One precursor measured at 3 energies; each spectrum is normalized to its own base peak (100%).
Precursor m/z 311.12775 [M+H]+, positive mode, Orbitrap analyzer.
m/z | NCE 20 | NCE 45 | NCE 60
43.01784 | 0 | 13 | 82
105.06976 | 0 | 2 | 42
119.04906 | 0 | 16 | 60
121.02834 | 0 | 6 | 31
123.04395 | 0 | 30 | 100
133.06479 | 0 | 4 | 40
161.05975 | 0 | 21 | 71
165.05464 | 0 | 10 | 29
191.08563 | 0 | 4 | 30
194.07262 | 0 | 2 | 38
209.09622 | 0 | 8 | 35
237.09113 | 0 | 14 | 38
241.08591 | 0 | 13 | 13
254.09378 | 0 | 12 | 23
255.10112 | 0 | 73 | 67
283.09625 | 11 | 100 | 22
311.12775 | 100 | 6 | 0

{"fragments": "283.09625 C17H15O4+; 255.10112 C16H15O3+; 254.09378 C16H14O3+; 241.08591 C15H13O3+; 237.09113 C16H13O2+; 209.09622 C15H13O+; 161.05975 C10H9O2+; 43.01784 C2H3O+", "formula": "C19H18O4", "name": "8-ethoxy-6-(4-hydroxyphenyl)-1,3-dimethyl-4H-cyclohepta[c]furan-4-one", "smiles": "CCOc1cc(-c2ccc(O)cc2)cc(=O)c2c(C)oc(C)c12"}
